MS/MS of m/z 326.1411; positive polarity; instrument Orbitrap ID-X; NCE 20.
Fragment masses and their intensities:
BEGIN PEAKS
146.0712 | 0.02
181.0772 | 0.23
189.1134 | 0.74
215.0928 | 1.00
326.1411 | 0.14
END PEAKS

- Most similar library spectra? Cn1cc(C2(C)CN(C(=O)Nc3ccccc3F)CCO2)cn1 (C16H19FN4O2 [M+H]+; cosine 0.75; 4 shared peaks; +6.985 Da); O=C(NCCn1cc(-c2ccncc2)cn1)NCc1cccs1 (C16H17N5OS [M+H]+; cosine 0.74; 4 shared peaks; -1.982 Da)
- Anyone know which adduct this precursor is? [M+H]+
- Monoisotopic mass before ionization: 325.1339
- Candidate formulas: C17H16FN5O (-0.2 ppm), C11H24ClN5O2S (-0.3 ppm), C12H16F5N5 (+3.8 ppm); 19 CHNOPSFCl formulas within 5 ppm
- What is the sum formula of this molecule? C17H16FN5O
- Suggested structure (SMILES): O=C(NCCn1ccc(-c2ccccn2)n1)Nc1ccc(F)cc1
